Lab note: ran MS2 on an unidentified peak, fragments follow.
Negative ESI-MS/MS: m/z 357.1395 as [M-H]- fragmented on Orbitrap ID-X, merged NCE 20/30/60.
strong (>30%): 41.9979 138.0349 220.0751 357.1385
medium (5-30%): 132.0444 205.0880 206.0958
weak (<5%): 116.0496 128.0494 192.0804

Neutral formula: C23H19FN2O
In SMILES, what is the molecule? N(CC(c1ccccc1)c1c[nH]c2ccccc12)C(=O)c1ccc(F)cc1
